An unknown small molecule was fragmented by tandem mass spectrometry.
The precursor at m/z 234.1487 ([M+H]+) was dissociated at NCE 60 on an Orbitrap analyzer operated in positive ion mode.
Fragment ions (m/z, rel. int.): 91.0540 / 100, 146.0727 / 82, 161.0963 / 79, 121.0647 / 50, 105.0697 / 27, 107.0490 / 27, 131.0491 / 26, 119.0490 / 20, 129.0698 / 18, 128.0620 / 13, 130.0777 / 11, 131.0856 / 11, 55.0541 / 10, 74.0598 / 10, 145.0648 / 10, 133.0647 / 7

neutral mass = 233.1416
precursor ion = C14H20NO2+
fragments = 161.0963 C11H13O+, 146.0727 C10H10O+, 121.0647 C8H9O+, 105.0697 C8H9+, 91.0540 C7H7+
formula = C14H19NO2
rdbe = 6
class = Benzenoids > Tetralins
smiles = CCC(=O)NC1CCc2cccc(OC)c2C1
name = 8-M-PDOT
